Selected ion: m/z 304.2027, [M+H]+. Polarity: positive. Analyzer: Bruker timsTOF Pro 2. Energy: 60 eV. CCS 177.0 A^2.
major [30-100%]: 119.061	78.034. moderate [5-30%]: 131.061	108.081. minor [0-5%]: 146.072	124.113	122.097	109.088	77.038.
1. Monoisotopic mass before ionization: 303.1947
2. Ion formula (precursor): C17H26N3O2+
3. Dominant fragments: 131.061 C8H7N2+; 119.061 C7H7N2+; 109.088 C7H11N+; 108.081 C7H10N+
4. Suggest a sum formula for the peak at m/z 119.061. C7H7N2+
5. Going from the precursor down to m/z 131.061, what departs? C9H19NO2
6. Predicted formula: C17H25N3O2
7. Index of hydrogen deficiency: 7
8. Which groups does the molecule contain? alcohol, secondary amine, pyridine, imidazole
9. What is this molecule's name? 3-ethoxy-1-{[({imidazo[1,2-a]pyridin-3-yl}methyl)amino]methyl}-2,2-dimethylcyclobutan-1-ol
10. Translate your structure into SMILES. CCOC1CC(O)(CNCc2cnc3ccccn23)C1(C)C
